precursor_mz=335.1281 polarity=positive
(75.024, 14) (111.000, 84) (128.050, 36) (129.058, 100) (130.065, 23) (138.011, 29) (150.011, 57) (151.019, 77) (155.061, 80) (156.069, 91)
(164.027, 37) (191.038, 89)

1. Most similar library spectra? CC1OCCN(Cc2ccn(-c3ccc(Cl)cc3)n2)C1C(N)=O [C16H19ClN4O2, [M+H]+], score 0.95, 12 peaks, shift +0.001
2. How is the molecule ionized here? [M+H]+
3. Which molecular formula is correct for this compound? C16H19ClN4O2
4. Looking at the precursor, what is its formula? C16H20ClN4O2+
5. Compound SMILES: CNC(=O)C1CN(Cc2ccn(-c3ccc(Cl)cc3)n2)CCO1
6. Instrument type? Bruker timsTOF Pro 2
7. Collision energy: 60 eV
8. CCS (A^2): 179.9
